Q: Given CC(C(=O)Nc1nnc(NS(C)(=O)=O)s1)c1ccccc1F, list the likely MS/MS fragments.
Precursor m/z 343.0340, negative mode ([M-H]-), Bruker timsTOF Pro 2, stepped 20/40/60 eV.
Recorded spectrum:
#Ion m/z;INTENSITY;Annotation
72.9873;0.10;
87.9739;0.04;
112.9924;0.04;C2HN4S-
114.0008;0.08;
115.0085;0.82;C2H3N4S-
118.9925;0.14;
171.0570;0.20;
192.9862;0.51;C3H5N4O2S2-
245.0499;0.08;C11H9N4OS-
265.0566;1.00;C11H10FN4OS-
323.0280;0.10;C12H11N4O3S2-
343.0342;0.72;C12H12FN4O3S2-
CCS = 179.4
